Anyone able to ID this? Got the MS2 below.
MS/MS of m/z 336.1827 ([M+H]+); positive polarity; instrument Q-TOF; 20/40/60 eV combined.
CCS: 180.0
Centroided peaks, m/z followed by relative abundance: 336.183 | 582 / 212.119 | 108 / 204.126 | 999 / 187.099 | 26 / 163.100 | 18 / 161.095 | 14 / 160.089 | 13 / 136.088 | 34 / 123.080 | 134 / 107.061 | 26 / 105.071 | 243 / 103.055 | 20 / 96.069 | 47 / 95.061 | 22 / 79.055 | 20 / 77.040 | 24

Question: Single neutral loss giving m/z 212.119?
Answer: C6H8N2O
Question: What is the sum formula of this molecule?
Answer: C19H21N5O
Question: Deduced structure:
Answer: Cc1ccc(CC(=O)Nc2cc(C)nn2-c2nc(C)cc(C)n2)cc1
